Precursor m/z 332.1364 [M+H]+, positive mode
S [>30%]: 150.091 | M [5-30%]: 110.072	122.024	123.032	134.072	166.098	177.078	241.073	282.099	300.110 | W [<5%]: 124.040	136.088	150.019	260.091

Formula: C15H17N5O4
Smiles: COCc1nc2n(n1)CCCC2NC(=O)c1ccc(C(=O)O)cn1
Instrument: Bruker timsTOF Pro 2
Collision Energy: 40 eV
Ccs: 179.7
